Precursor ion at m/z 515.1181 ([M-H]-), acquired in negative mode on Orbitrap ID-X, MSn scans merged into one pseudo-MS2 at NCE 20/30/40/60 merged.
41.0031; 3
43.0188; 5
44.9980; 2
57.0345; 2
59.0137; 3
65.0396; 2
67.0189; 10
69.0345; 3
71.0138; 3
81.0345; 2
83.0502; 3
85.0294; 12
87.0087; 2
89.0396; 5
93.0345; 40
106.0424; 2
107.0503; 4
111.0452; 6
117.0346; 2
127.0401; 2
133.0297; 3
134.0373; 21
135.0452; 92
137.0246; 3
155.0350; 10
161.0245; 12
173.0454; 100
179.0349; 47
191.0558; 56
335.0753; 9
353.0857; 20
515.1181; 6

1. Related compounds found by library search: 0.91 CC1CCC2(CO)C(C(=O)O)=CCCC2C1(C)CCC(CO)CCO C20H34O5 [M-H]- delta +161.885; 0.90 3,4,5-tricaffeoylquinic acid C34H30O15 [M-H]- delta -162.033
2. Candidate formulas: C14H26ClFN10O4S2 (+0.3 ppm), C25H24O12 (-2.7 ppm), C17H25FN2O15 (+2.9 ppm), C16H32ClF2N2O8PS (-3.8 ppm); 285 CHNOPSFCl formulas within 5 ppm
3. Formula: C25H24O12
4. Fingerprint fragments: 191.0558 = quinate, 179.0349 = caffeate
5. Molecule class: Organooxygen compounds / Alcohols and polyols
6. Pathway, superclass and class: Shikimates and Phenylpropanoids / Phenylpropanoids (C6-C3)
7. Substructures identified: carboxylic acid, ester, phenol, alcohol, benzene ring
8. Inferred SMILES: O=C(C=Cc1ccc(O)c(O)c1)OC1CC(O)(C(=O)O)CC(O)C1OC(=O)C=Cc1ccc(O)c(O)c1
9. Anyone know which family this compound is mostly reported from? Asteraceae
